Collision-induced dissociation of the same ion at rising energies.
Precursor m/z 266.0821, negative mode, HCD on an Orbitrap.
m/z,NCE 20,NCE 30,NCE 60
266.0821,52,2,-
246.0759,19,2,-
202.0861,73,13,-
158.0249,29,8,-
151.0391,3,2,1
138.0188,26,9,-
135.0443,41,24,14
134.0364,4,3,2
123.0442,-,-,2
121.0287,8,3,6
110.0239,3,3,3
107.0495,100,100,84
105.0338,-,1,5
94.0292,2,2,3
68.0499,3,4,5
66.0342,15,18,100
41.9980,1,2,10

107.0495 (C7H7O-) is most intense at low collision energy but is overtaken by 66.0342 (C4H4N-) at high collision energy.
1. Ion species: [M-H]-
2. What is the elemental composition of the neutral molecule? C13H14FNO4
3. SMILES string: c1(COC(=O)N2CC(F)CC2C(=O)O)ccccc1
